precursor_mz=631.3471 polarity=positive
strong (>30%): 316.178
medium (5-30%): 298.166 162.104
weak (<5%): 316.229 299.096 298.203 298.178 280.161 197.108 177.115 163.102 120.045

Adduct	[2M+H]+
Neutral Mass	315.1695
Formula	C16H21N5O2
Fragments	316.178 C16H22N5O2+, 298.166 C16H20N5O+, 162.104 C9H12N3+
Name	N-{[(1R,2R,4S)-2-hydroxy-4-(4-methyl-4H-1,2,4-triazol-3-yl)cyclopentyl]methyl}-6-methylpyridine-3-carboxamide
Smiles	Cc1ccc(C(=O)NCC2CC(c3nncn3C)CC2O)cn1
Instrument	Bruker timsTOF Pro 2
Collision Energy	20/40/60 eV combined
Ccs	288.0
